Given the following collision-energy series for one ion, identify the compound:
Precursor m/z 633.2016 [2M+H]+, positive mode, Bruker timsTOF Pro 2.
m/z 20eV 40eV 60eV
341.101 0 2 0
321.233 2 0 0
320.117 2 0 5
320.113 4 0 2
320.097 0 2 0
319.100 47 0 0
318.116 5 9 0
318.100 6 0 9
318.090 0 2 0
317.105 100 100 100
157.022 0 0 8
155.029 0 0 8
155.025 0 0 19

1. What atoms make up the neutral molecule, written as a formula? C17H17ClN2O2
2. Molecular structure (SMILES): COc1cc(CNc2ccc3c(c2)CCNC3=O)ccc1Cl
